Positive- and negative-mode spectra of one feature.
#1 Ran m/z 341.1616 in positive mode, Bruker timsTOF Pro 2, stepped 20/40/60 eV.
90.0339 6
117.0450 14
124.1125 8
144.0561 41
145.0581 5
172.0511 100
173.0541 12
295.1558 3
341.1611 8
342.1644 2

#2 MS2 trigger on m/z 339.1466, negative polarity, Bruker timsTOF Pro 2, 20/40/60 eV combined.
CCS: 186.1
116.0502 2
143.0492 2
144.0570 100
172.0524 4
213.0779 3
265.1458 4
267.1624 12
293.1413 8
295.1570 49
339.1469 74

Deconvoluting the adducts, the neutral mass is 340.1543 from 341.1616 as [M+H]+, 340.1539 from 339.1466 as [M-H]-.
What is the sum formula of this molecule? C18H20N4O3
Major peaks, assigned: from the [M-H]- precursor, 295.1570 C17H19N4O-, 293.1413 C17H17N4O-, 267.1624 C16H19N4-, 172.0524 C9H6N3O-, 144.0570 C8H6N3-
SMILES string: O=C(O)C1CC2CCCCC2N1C(=O)c1ccc(-c2ncn[nH]2)cc1
Putative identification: 1-[4-(1H-1,2,4-triazol-5-yl)benzoyl]-octahydro-1H-indole-2-carboxylic acid
